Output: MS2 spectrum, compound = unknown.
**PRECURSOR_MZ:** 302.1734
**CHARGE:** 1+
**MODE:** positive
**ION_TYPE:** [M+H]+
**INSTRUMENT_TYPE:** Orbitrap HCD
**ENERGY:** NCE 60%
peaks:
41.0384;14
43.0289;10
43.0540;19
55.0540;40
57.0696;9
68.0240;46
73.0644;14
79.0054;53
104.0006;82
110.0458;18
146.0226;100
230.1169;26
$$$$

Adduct [M+H]+ -> M = 302.1734 - 1.0073 = 301.1661 Da
10 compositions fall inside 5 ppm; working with C13H24ClN5O (-2.7 ppm; RDBE 4).
The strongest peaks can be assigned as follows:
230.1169 C9H17ClN5+, loss of C4H8O
146.0226 C3H5ClN5+, loss of C10H20O
110.0458 C3H4N5+, loss of C10H21ClO
73.0644 C4H9O+, loss of C9H16ClN5
55.0540 C4H7+, loss of C9H18ClN5O
43.0540 C3H7+, loss of C10H18ClN5O
41.0384 C3H5+, loss of C10H20ClN5O
Fragment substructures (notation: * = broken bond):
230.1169 *Nc1nc(Cl)nc(NCCCCCC)n1
146.0226 *Nc1nc(Cl)nc(N*)n1
73.0644 *C(C)(C)CO
55.0540 *CCCC
The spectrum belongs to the C13H24ClN5O compound CCCCCCNc1nc(Cl)nc(NC(C)(C)CO)n1.
